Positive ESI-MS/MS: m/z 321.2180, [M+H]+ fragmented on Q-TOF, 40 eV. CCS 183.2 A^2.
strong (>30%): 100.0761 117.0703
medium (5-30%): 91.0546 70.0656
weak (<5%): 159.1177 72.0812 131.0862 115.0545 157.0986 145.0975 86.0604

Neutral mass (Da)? 320.2100
What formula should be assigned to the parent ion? C18H29N2O3+
Base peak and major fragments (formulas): 159.1177 C12H15+; 117.0703 C9H9+; 100.0761 C5H10NO+; 91.0546 C7H7+; 72.0812 C4H10N+; 70.0656 C4H8N+
Give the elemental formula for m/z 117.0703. C9H9+
Anyone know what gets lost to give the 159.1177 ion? C6H14N2O3
Substructure-indicative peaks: 100.0761 = methylene-morpholinium, 91.0546 = benzyl/tropylium
What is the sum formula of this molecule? C18H28N2O3
Calc. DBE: 6
Annotated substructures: amide, alcohol, tertiary amine, benzene ring, morpholine
Molecular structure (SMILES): CC(O)C(C)(CNC(=O)C1CN(C)CCO1)Cc1ccccc1
